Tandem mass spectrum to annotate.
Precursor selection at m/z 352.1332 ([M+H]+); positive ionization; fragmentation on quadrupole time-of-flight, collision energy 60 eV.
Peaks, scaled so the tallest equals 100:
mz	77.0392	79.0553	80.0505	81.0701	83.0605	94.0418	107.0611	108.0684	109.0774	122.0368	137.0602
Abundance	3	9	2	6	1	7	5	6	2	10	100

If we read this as [M+H]+, the neutral should be 352.1332 - 1.0073 = 351.1259 Da.
76 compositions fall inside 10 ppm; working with C16H21N3O4S (+1.8 ppm; RDBE 8).
Fragment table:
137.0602 C8H9O2+, loss of C8H13N3O2S
108.0684 C6H8N2+, loss of C10H14NO4S
107.0611 C6H7N2+, loss of C10H15NO4S
81.0701 C6H9+, loss of C10H13N3O4S
79.0553 C6H7+, loss of C10H15N3O4S
77.0392 C6H5+, loss of C10H17N3O4S
Each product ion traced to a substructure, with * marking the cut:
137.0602 *C(=O)c1oc(CC)cc1C
108.0684 *CC(*)c1cnn(C)c1
107.0611 *CC(*)c1cnn(C)c1
Identity: 4-(5-ethyl-3-methylfuran-2-carbonyl)-3-(1-methyl-1H-pyrazol-4-yl)-1lambda6-thiomorpholine-1,1-dione, C16H21N3O4S, structure CCc1cc(C)c(C(=O)N2CCS(=O)(=O)CC2c2cnn(C)c2)o1.
